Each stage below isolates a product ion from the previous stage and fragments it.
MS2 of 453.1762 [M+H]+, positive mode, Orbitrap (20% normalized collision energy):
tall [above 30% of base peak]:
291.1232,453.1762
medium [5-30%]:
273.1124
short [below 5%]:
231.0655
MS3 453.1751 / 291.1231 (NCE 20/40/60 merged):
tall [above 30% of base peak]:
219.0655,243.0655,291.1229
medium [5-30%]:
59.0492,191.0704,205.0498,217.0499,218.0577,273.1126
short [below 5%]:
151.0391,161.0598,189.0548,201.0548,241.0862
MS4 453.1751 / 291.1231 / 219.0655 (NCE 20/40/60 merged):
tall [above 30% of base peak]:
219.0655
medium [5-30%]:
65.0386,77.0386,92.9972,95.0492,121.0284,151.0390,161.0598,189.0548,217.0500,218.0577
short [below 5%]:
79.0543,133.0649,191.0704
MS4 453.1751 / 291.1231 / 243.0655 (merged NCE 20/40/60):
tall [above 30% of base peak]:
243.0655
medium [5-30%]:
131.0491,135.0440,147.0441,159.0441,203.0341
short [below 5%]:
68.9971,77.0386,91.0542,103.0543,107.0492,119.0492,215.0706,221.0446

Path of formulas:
C22H29O10+, minus C6H10O5 gives C16H19O5+, minus C4H8O gives C12H11O4+
C22H29O10+, minus C6H10O5 gives C16H19O5+, minus C2H8O gives C14H11O4+
{"formula": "C22H28O10", "np_class": "Polyketides > Chromanes > Chromones", "smiles": "COc1c2c(cc3oc(C)cc(=O)c13)OC(C(C)(C)OC1OC(CO)C(O)C(O)C1O)C2", "name": "5-O-Methylvisammioside"}
